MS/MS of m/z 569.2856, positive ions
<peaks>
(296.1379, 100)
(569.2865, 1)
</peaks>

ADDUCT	[2M+Na]+
NEUTRAL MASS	273.1477
FORMULA	C15H19N3O2
PRECURSOR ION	C30H38N6NaO4+
FRAGMENTS	296.1379 C15H19N3NaO2+
INSTRUMENT	Bruker timsTOF Pro 2
COLLISION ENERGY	20 eV
CCS	249.7
